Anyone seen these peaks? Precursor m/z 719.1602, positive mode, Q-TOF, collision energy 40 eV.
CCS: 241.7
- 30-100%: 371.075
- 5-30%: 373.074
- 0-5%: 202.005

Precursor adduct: [2M+Na]+
Formula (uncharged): C16H14F2N4OS
